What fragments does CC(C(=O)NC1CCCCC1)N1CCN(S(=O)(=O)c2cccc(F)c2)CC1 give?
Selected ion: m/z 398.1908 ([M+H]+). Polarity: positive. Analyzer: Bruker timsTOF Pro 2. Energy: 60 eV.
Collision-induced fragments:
68.050; 3% C4H6N+
70.066; 13% C4H8N+
82.066; 4% C5H8N+
83.061; 8% C4H7N2+
83.074; 5% C5H9N+
84.069; 13% C4H8N2+
84.082; 30% C5H10N+
95.030; 3% C6H4F+
96.069; 3% C5H8N2+
97.077; 82% C5H9N2+
99.092; 4% C5H11N2+
111.093; 36% C6H11N2+
112.100; 26% C6H12N2+
113.108; 12% C6H13N2+
127.087; 2% C6H11N2O+
271.092; 100% C12H16FN2O2S+
Ion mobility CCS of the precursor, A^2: 202.3
